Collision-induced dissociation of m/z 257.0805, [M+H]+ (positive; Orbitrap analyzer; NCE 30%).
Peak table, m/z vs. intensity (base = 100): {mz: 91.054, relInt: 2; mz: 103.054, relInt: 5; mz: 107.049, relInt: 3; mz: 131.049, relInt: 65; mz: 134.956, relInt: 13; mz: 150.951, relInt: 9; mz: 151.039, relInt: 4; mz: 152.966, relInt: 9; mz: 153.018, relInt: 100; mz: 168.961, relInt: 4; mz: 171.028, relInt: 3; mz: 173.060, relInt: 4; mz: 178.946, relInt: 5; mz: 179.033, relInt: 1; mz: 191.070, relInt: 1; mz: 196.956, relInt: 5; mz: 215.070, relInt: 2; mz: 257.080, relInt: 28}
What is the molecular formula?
C15H12O4
Proposed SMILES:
O=C(C=Cc1ccccc1)c1c(O)cc(O)cc1O
What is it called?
Pinocembrin chalcone
In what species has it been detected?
Populus szechuanica, Populus laurifolia, Piper lanceifolium, among others
